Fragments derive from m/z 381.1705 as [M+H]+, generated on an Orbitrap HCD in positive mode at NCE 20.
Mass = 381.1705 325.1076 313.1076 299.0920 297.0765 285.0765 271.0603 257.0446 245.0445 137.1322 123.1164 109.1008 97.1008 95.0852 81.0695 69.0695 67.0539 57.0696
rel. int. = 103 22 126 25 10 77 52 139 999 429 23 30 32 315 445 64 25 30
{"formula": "C23H24O5", "smiles": "CC(C)=CCCC(C)=CCOc1ccc2oc3cc(O)cc(O)c3c(=O)c2c1", "name": "7-[(2E)-3,7-dimethylocta-2,6-dienoxy]-1,3-dihydroxyxanthen-9-one"}
